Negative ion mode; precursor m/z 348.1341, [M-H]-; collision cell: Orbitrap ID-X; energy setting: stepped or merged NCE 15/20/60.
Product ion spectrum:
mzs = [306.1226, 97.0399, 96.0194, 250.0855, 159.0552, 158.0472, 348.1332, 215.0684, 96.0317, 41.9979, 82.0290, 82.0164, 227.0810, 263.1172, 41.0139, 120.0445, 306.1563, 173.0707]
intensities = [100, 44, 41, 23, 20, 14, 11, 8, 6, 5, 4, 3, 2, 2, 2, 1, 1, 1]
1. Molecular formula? C20H19N3O3
2. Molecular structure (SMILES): Cc1cc(NC(=O)C(Cc2ccccc2)NC(=O)c2ccccc2)no1
